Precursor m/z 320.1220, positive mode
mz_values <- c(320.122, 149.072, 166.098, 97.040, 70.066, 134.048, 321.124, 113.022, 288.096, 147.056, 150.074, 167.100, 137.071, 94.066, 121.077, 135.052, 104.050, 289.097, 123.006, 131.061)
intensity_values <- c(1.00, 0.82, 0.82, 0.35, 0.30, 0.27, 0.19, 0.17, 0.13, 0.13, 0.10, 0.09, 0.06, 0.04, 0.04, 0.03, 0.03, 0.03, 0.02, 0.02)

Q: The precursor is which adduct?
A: [M+H]+
Q: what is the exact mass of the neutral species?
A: 319.1144
Q: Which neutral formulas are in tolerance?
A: C13H16F3N3O3 (+1.1 ppm), C16H18FN3OS (-2.3 ppm), C16H21N3S2 (-9.3 ppm), C12H24Cl2FNO3 (+9.4 ppm); 48 CHNOPSFCl formulas within 10 ppm
Q: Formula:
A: C13H16F3N3O3
Q: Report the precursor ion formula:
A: C13H17F3N3O3+
Q: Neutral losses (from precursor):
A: CH4O (methanol) to 288.096
Q: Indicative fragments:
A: 70.066 = pyrrolinium (proline/pyrrolidine immonium)
Q: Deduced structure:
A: n1nc(C2CCCN2C(=O)CC(OC)C(F)(F)F)ccc1O
Q: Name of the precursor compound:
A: 4,4,4-trifluoro-1-[2-(6-hydroxypyridazin-3-yl)pyrrolidin-1-yl]-3-methoxybutan-1-one
Q: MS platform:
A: Bruker timsTOF Pro 2
Q: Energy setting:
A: stepped 20/40/60 eV
Q: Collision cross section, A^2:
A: 164.7
